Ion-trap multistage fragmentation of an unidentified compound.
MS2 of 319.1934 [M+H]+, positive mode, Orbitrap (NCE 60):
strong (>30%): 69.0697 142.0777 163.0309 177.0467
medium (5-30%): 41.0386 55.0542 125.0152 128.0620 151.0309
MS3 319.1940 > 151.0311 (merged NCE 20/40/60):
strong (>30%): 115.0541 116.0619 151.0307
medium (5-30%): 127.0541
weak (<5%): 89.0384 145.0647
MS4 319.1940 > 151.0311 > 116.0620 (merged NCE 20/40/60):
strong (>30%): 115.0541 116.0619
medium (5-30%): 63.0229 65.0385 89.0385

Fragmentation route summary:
C19H28ClN2+ -(C10H20N2)-> C9H8Cl+ -(Cl)-> C9H8+
Identify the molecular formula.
C19H27ClN2
Structural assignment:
CC1(C)CCC(CN2CCNCC2)=C(c2ccc(Cl)cc2)C1
